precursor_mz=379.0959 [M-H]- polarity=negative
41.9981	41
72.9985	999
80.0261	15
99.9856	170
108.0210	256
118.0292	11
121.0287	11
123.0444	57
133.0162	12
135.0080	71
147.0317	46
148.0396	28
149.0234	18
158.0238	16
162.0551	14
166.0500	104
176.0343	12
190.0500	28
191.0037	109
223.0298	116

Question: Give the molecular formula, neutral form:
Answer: C17H20N2O6S
Question: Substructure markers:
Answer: 41.9981 = cyanate
Question: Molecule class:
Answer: Amino acids, peptides, and analogues
Question: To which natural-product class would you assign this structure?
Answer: Amino acids and Peptides / β-lactams
Question: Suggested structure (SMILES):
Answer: COc1cccc(OC)c1C(=O)NC1C(=O)N2C1SC(C)(C)C2C(=O)O
Question: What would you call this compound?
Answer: methicillin
Question: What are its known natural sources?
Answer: Tanacetum argenteum
Question: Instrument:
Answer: Orbitrap ID-X
Question: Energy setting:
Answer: NCE 60
